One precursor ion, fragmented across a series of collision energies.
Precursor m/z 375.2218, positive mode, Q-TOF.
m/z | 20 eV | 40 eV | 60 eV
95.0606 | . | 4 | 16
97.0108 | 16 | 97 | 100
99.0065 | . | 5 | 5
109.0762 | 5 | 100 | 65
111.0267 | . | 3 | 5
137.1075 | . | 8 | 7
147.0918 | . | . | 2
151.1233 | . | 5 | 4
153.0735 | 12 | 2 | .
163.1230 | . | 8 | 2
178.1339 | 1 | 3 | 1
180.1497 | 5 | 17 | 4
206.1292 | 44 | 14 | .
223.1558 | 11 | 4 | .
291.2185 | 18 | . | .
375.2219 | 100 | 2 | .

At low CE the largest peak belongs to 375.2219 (C20H31N4OS+); by high CE, 97.0108 (C5H5S+) is largest.
1. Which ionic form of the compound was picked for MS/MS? [M+H]+
2. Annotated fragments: 291.2185 C16H27N4O+, 223.1558 C11H19N4O+, 206.1292 C11H16N3O+, 180.1497 C10H18N3+, 153.0735 C9H13S+, 109.0762 C6H9N2+, 97.0108 C5H5S+, 95.0606 C5H7N2+
3. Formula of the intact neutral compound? C20H30N4OS
4. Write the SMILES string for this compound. c1csc(C(CC(C)C)NC(=O)N2Cc3cnn(C)c3CC(C)(C)C2)c1
5. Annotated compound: 1,7,7-trimethyl-N-[3-methyl-1-(thiophen-2-yl)butyl]-1H,4H,5H,6H,7H,8H-pyrazolo[4,3-c]azepine-5-carboxamide
